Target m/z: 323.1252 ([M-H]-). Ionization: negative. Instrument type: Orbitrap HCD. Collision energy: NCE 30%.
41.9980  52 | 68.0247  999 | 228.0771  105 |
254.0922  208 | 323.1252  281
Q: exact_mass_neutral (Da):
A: 324.1335
Q: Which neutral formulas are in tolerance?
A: C11H17ClN10 (-0.4 ppm), C16H16N6O2 (-3.1 ppm), C18H25ClOS (+3.1 ppm), C10H21ClF4N4O (-4.7 ppm); 26 CHNOPSFCl formulas within 5 ppm
Q: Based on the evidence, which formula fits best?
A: C16H16N6O2
Q: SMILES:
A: COc1ccccc1-c1cc(C(=O)N2CC(n3nccn3)C2)[nH]n1
